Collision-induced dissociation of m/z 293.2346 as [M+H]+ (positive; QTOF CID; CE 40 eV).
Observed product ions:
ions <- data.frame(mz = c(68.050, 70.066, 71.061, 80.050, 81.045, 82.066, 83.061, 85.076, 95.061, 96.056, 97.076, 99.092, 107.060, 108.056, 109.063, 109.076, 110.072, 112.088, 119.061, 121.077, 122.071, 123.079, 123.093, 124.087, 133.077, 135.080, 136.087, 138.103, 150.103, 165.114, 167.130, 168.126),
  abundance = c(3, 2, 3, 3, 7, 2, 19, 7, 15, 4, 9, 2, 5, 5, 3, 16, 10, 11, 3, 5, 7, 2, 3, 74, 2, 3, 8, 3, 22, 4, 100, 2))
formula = C16H28N4O
smiles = CCCC(CCC)C(=O)N1CCN(c2cnn(C)c2)CC1
